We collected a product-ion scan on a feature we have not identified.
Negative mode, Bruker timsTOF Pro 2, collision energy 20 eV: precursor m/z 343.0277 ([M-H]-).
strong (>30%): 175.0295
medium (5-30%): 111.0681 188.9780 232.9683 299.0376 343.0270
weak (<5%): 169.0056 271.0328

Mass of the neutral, [M-H]- basis: 343.0277 + 1.0073 = 344.0350 Da
Formula: C12H13ClN4O4S, +1.1 ppm, RDBE 8 (one of 129 candidates at 10 ppm).
Here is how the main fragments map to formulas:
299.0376 C11H12ClN4O2S-, loss of carbon dioxide (CO2)
232.9683 C8H6ClO4S-, loss of C4H6N4
188.9780 C7H6ClO2S-, loss of C5H6N4O2
175.0295 C4H7N4O2S-, loss of C8H5ClO2
111.0681 C4H7N4-, loss of C8H5ClO4S
Substructure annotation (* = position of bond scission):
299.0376 *c1cc(Cl)cc(S(=O)(=O)Nc2nnn(C)c2C)c1C
232.9683 *S(=O)(=O)c1cc(Cl)cc(C(=O)O)c1C
188.9780 *c1cc(Cl)cc(S(*)(=O)=O)c1C
175.0295 *S(=O)(=O)Nc1nnn(C)c1C
Compound: Cc1c(C(=O)O)cc(Cl)cc1S(=O)(=O)Nc1nnn(C)c1C; Formula: C12H13ClN4O4S
